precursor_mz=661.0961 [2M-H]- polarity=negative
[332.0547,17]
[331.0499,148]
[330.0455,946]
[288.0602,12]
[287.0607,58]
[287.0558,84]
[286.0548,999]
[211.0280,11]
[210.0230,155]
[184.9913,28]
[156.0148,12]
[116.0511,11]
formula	C16H13NO5S
smiles	O=C(O)c1cccc(S(=O)(=O)NCc2cc3ccccc3o2)c1
instrument	Bruker timsTOF Pro 2
collision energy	40 eV
ccs	235.0
